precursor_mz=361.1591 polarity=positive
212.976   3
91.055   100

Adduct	[M+NH4]+
Candidate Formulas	C19H21NO3S (+3.1 ppm), C13H23F2NO5S (-3.6 ppm), C10H26N5O2PS2 (-3.7 ppm), C11H25N3O5S2 (+5.0 ppm); 58 CHNOPSFCl formulas within 10 ppm
Formula	C19H21NO3S
Fragments	91.055 C7H7+
Smiles	Cc1cccc(S(=O)(=O)CC(=O)NC(c2ccccc2)C2CC2)c1
Instrument	Bruker timsTOF Pro 2
Collision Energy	stepped 40/60 eV
